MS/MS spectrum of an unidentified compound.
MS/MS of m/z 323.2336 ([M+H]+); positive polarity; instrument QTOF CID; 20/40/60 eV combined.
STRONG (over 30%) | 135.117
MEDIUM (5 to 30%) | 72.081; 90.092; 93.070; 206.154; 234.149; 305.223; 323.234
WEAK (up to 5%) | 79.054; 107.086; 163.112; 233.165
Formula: C18H30N2O3
SMILES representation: CC(NC(=O)C12CC3CC(CC(C3)C1)C2)C(=O)NC(C)(C)CO
Which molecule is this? 2-[(adamantan-1-yl)formamido]-N-(1-hydroxy-2-methylpropan-2-yl)propanamide
